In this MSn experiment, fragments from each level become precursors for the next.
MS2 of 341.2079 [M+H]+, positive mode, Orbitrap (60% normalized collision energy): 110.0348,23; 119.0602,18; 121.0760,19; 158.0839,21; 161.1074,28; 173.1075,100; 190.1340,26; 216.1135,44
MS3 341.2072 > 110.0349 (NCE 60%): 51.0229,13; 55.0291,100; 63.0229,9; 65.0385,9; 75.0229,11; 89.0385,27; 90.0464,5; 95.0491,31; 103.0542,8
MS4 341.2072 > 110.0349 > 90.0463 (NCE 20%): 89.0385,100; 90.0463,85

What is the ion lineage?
C18H25N6O+ -(C14H21N3)-> C4H4N3O+
Q: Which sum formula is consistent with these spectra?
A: C18H24N6O
Q: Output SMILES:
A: CC(C)n1cc(NC(=O)N2Cc3ncccc3N3CCCC3C2)cn1
